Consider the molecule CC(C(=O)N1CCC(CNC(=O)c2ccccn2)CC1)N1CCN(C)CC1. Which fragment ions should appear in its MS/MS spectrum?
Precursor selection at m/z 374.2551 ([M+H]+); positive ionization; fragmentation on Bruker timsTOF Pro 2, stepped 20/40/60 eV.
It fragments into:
70.0658 9.0
84.0813 22.6
98.0843 5.2
112.1001 3.6
127.1236 100.0
374.2556 60.3
